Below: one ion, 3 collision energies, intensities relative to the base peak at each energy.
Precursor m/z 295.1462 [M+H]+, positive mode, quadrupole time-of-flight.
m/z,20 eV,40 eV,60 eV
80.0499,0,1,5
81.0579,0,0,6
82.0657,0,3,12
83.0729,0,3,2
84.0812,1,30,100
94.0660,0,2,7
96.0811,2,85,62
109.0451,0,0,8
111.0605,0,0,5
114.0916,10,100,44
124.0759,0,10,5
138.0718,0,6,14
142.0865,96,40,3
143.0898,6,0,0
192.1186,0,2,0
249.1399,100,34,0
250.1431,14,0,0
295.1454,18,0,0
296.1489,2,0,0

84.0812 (C5H10N+) becomes the base peak at high energy, while 249.1399 (C14H18FN2O+) holds that role at low energy.
Question: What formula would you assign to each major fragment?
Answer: 249.1399 C14H18FN2O+, 142.0865 C7H12NO2+, 138.0718 C8H9FN+, 114.0916 C6H12NO+, 96.0811 C6H10N+, 84.0812 C5H10N+, 82.0657 C5H8N+
Question: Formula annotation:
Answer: C15H19FN2O3
Question: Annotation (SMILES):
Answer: Cc1ccc(NC(=O)CN2CCCC2(C)C(=O)O)c(F)c1
